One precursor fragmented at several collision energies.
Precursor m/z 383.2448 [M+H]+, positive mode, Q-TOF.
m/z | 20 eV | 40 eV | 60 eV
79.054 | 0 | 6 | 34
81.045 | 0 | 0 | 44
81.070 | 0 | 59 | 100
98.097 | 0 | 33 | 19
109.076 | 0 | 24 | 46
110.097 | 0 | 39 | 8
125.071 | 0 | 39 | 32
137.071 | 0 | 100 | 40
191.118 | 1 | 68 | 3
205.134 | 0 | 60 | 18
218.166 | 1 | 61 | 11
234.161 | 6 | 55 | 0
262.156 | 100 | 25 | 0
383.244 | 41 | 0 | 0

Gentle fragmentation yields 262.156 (C14H20N3O2+) as the main ion, while stronger fragmentation makes 81.070 (C6H9+) the main ion.
- Which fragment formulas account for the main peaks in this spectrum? 262.156 C14H20N3O2+; 234.161 C13H20N3O+; 218.166 C13H20N3+; 205.134 C12H17N2O+; 191.118 C11H15N2O+; 137.071 C7H9N2O+; 125.071 C6H9N2O+; 110.097 C7H12N+
- Molecular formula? C22H30N4O2
- Tentative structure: Cc1ccc(NC(=O)C2(CNC(=O)C3(C#N)CCCNC3)CCCC2)cc1C
- Identify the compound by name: 3-cyano-N-({1-[(3,4-dimethylphenyl)carbamoyl]cyclopentyl}methyl)piperidine-3-carboxamide
